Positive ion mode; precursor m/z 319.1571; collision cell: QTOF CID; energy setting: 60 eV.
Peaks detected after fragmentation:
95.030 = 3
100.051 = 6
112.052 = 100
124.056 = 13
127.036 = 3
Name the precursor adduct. [M+H]+. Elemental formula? C16H19FN4O2. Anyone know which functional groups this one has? amide; benzene ring; aryl fluoride. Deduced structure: Cn1cnn(CC(=O)N(c2ccc(F)cc2)C2CCCC2)c1=O.
